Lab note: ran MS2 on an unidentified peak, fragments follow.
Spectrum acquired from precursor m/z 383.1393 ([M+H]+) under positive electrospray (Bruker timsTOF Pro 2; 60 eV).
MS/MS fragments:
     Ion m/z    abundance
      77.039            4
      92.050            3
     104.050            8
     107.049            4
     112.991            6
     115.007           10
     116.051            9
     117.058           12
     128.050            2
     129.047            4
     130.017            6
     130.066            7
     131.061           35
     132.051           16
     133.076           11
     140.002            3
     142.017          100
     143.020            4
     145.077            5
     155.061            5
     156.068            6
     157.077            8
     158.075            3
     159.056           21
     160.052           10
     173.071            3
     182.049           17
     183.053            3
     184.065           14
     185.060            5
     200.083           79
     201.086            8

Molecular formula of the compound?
C19H19ClN6O
Structure, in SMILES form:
Cc1cc(NC(=O)c2nc(N3CCCC3)ncc2Cl)n(-c2ccccc2)n1
